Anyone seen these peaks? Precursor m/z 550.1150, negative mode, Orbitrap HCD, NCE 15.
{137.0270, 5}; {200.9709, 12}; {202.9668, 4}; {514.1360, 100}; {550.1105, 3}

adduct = [M+Cl]-
formula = C21H24F3N5O5S
smiles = c1(C(F)(F)F)n[nH]c(C)c1Cc1sc2c(c1C(=O)N1CC(C)(O)CO1)c(=O)n(C)c(=O)n2C(C)C
